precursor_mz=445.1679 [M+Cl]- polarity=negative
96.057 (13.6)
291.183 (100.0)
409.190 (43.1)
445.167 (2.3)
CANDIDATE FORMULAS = C19H30N4O4S (-0.7 ppm), C13H31N8O3PS (+1.8 ppm), C12H24F6N8O (+1.9 ppm), C10H26F4N10OS (+9.0 ppm), C17H27ClN8O2 (+9.6 ppm); 97 CHNOPSFCl formulas within 10 ppm
FORMULA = C19H30N4O4S
FRAGMENTS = 409.190 C19H29N4O4S-; 291.183 C15H23N4O2-; 96.057 C4H6N3-
SMILES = Cc1cc(NC(=O)CN2CCCC3(CCOCC3)C2)n(C2CCS(=O)(=O)C2)n1
INSTRUMENT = Bruker timsTOF Pro 2
COLLISION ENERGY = 20/40/60 eV combined
CCS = 206.2
